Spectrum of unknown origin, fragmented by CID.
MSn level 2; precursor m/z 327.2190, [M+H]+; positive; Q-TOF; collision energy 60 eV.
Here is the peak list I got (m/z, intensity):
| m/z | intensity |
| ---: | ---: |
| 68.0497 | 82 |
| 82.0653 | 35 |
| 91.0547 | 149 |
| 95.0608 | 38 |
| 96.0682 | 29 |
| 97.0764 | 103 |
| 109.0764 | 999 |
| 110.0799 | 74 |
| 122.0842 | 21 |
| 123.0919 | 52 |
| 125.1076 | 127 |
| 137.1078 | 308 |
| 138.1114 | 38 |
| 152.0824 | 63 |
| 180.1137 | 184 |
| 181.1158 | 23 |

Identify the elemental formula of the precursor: C19H27N4O+. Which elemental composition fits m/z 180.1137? C9H14N3O+. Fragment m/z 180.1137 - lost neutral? C10H13N. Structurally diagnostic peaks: 91.0547 = benzyl/tropylium. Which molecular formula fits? C19H26N4O. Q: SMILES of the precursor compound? CCn1nc(C)c(CNC(=O)N2CC(C)C2c2ccccc2)c1C. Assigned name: N-[(1-ethyl-3,5-dimethyl-1H-pyrazol-4-yl)methyl]-3-methyl-2-phenylazetidine-1-carboxamide.
